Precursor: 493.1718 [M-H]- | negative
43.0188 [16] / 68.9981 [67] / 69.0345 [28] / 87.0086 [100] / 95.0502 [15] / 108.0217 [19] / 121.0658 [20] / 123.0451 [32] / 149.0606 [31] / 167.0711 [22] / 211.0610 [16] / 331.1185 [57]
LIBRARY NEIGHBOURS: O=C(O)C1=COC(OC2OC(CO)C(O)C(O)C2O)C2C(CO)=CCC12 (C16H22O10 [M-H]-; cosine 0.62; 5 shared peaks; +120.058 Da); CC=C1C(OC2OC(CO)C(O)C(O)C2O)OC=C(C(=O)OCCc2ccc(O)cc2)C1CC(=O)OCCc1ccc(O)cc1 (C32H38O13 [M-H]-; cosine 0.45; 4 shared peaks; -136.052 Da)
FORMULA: C24H30O11
PRECURSOR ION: C24H29O11-
NEUTRAL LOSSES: C6H10O5 (an anhydrohexose) to 331.1185
CLASS: Lipids and lipid-like molecules > Prenol lipids
SMILES: CC1C(=O)CC2C(C(=O)OCCc3ccc(O)cc3)=COC(OC3OC(CO)C(O)C(O)C3O)C12
NAME: Syringopicroside
MAIN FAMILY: Oleaceae
INSTRUMENT: Orbitrap ID-X, MSn scans merged into one pseudo-MS2
COLLISION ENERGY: merged NCE 20/30/40/60
